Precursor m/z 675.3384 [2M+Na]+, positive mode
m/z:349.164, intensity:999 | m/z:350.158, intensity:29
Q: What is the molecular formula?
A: C18H22N4O2
Q: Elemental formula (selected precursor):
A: C36H44N8NaO4+
Q: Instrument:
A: Bruker timsTOF Pro 2
Q: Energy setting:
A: 40 eV
Q: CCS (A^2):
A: 252.4
